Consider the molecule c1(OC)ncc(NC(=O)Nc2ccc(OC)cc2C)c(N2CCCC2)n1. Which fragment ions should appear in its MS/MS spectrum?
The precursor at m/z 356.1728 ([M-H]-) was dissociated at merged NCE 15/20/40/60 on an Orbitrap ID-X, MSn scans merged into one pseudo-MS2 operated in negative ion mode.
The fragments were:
SMALL, 0-5%: m/z 41.9982 97.0768
MEDIUM, 5-30%: m/z 44.9976 108.0200 121.0527 135.0308 136.0761 149.0463 150.0541
LARGE, 30-100%: m/z 178.0853 193.1086
